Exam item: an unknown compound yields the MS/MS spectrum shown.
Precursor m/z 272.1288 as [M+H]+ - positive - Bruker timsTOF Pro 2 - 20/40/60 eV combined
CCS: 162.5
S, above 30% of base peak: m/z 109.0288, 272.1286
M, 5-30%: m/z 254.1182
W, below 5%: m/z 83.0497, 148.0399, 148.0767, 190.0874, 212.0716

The [M+H]+ assignment implies a neutral mass of 272.1288 - 1.0073 = 271.1215 Da.
How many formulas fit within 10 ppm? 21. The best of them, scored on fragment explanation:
C10H23Cl2N3O -1.1 ppm, 93%
C16H17NO3 +2.5 ppm, 100%
C11H18ClN5O +5.7 ppm, 100%
C10H18N5O2P +6.3 ppm, 100%
C9H14FN7O2 +8.2 ppm, 100%
Candidate C16H17NO3 preferred (+2.5 ppm, RDBE 9); candidates such as C11H18ClN5O achieve the same coverage only with more heteroatom kinds.
Here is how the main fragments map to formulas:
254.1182 C16H16NO2+, loss of water (H2O)
212.0716 C13H10NO2+, loss of C3H8O
148.0399 C8H6NO2+, loss of C8H12O
109.0288 C6H5O2+, loss of C10H13NO
Annotation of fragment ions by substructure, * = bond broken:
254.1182 *c1c(CC(*)(C)C)cccc1NC(=O)c1ccc(C)o1
212.0716 *Cc1cccc(NC(=O)c2ccc(C)o2)c1*
109.0288 *C(=O)c1ccc(C)o1
Taken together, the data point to Cc1ccc(C(=O)Nc2cccc3c2OC(C)(C)C3)o1 (C16H17NO3).
